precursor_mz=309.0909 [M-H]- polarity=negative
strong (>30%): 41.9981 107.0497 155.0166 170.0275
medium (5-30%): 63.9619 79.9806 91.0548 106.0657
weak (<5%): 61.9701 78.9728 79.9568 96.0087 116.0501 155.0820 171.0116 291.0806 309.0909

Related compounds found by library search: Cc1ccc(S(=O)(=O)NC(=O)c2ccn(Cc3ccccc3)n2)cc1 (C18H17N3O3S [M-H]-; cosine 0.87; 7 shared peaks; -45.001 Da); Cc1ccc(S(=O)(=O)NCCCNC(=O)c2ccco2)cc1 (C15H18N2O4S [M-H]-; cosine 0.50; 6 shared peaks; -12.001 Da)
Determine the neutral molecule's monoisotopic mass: 310.0987
Elemental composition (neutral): C14H18N2O4S
Which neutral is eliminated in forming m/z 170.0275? C7H9NO2
Putative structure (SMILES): Cc1ccccc1S(=O)(=O)NC(=O)C1CCN(C)C(=O)C1
Instrument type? Orbitrap ID-X
CE: NCE 60%
